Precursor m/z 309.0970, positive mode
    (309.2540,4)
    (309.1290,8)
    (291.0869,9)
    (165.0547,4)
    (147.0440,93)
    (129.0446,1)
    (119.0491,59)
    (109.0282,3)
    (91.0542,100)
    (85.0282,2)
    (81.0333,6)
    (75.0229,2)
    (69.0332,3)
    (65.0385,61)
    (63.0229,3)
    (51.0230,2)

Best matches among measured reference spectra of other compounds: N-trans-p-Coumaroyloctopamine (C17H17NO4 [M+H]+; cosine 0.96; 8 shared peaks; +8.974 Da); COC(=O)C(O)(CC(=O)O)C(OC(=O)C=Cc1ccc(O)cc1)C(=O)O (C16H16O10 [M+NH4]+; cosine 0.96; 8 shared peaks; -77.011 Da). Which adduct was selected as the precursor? [M+H-H2O]+. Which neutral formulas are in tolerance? C15H18O8 (+0.4 ppm), C6H18ClF3N8S (-3.9 ppm), C10H18F4O7 (+4.4 ppm); 32 CHNOPSFCl formulas within 5 ppm. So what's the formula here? C15H18O8. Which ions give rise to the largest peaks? 147.0440 C9H7O2+; 91.0542 C7H7+; 65.0385 C5H5+. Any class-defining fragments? 91.0542 = benzyl/tropylium. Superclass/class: Phenylpropanoids and polyketides > Cinnamic acids and derivatives > Hydroxycinnamic acids and derivatives. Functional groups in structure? ester; phenol; alcohol; glycoside; benzene ring. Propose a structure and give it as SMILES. O=C(C=Cc1ccccc1O)OC1OC(CO)C(O)C(O)C1O. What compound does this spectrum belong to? beta-D-Glucopyranose, 1-O-[(2E)-3-(2-hydroxyphenyl)-1-oxo-2-propen-1-yl]-. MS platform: Orbitrap ID-X, MSn scans merged into one pseudo-MS2. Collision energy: stepped or merged NCE 20/30/40/60.
